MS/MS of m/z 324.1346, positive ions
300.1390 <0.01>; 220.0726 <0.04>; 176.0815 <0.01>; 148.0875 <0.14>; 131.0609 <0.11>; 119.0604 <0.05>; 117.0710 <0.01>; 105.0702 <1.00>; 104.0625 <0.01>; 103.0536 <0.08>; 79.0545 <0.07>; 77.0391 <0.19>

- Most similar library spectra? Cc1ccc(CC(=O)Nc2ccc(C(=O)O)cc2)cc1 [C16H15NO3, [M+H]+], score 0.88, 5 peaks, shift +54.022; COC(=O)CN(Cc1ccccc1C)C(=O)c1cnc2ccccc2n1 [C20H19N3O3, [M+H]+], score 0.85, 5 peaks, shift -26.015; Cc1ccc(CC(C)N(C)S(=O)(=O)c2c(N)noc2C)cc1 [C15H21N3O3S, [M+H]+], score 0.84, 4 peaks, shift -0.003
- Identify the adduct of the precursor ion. [M+H]+
- Formulas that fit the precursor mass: C18H17N3O3 (+1.0 ppm), C13H18ClN7O (+3.7 ppm), C14H13N9O (+9.3 ppm); 44 CHNOPSFCl formulas within 10 ppm
- Write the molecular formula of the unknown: C18H17N3O3
- Structure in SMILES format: CC(NC(=O)Cn1c(-c2ccccc2)noc1=O)c1ccccc1
- Which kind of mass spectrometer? Bruker timsTOF Pro 2
- CE: stepped 20/40/60 eV
- CCS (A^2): 182.0
